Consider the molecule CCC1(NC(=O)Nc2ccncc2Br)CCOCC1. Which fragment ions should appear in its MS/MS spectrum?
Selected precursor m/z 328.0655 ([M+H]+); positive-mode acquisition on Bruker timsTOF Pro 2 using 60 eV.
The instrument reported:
67.0423:6[C4H5N+] 93.0453:45[C5H5N2+] 94.0531:89[C5H6N2+] 172.9713:100[C5H6BrN2+]
CCS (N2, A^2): 174.4
